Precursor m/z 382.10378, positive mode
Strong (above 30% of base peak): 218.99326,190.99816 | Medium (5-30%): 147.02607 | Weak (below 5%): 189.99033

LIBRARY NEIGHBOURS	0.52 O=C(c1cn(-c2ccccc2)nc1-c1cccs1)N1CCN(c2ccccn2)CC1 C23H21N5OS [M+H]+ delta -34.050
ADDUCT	[M+H]+
CANDIDATE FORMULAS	C20H19N3OS2 (-1.2 ppm), C13H21F5NO2PS (+3.7 ppm), C18H10F3N7 (+4.0 ppm); 72 CHNOPSFCl formulas within 5 ppm
FORMULA	C20H19N3OS2
FRAGMENTS	218.99326 C11H7OS2+; 190.99816 C10H7S2+; 189.99033 C10H6S2+
SMILES	O=C(c1cc2c(s1)-c1ccsc1CC2)N1CCN(c2ccccn2)CC1
INSTRUMENT	Orbitrap ID-X
COLLISION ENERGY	NCE 60%
